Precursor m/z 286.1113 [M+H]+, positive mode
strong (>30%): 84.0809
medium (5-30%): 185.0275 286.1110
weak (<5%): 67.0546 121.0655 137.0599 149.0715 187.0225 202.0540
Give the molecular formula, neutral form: C13H19NO4S
Interpreted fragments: 185.0275 C8H9O3S+, 84.0809 C5H10N+, 67.0546 C5H7+
Output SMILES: O(CC)c1ccc(S(=O)(=O)NCC2CCCO2)cc1
MS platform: Bruker timsTOF Pro 2
Energy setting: 20 eV
Collision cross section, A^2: 168.1
